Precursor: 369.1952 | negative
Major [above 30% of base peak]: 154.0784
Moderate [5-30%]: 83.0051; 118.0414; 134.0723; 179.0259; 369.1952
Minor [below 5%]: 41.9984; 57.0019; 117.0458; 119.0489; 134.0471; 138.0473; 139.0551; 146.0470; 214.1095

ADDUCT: [M-H]-
FORMULA: C18H23FN8
FRAGMENTS: 214.1095 C11H12N5-, 154.0784 C7H9FN3-, 146.0470 C6H4N5-, 138.0473 C6H5FN3-, 134.0723 C7H8N3-, 134.0471 C5H4N5-, 118.0414 C6H4N3-, 117.0458 C7H5N2-
DIAGNOSTIC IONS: 134.0471 = deprotonated adenine
SMILES: CCc1ncnc(N(C)CC2CCN(c3ncnc4nc[nH]c34)CC2)c1F
INSTRUMENT: Orbitrap ID-X, MSn scans merged into one pseudo-MS2
COLLISION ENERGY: stepped or merged NCE 20/40/60
